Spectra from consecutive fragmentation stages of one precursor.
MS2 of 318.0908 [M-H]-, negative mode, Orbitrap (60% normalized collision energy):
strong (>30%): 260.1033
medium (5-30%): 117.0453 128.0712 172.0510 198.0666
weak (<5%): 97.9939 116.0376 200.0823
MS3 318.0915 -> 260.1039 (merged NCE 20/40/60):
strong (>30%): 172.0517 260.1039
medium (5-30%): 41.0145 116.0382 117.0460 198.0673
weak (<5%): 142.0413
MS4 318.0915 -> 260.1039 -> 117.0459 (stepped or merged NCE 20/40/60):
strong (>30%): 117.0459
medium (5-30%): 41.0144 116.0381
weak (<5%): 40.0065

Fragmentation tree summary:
C15H16N3O3S- -(C2H2S)-> C13H14N3O3- -(C6H9NO3)-> C7H5N2-
What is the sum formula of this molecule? C15H17N3O3S. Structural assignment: O=C(NCC1COCCO1)c1cccc(Nc2nccs2)c1.
